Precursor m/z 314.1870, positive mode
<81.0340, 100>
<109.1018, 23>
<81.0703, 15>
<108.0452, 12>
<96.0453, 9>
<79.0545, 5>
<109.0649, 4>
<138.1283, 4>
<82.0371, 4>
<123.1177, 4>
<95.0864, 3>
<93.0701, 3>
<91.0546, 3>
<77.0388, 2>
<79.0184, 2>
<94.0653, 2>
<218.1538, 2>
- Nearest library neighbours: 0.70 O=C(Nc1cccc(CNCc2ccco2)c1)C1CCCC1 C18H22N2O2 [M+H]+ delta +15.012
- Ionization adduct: [M+H]+
- Best-fit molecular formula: C18H23N3O2
- Propose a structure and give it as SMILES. CC1(C)CN(C(=O)c2ccc(Cn3cccn3)o2)C2CCCC21
- Which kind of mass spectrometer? Bruker timsTOF Pro 2
- Energy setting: 60 eV
- Collision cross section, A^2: 176.0
